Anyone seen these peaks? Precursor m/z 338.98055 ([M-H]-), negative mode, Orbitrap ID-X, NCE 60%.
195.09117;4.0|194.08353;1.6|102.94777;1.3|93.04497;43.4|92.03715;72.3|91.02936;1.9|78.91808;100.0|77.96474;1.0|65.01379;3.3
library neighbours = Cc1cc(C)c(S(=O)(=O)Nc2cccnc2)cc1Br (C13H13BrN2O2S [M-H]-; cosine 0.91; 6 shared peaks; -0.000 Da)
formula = C13H13BrN2O2S
smiles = c1(C)cc(S(=O)(=O)Nc2ccncc2)c(Br)cc1C
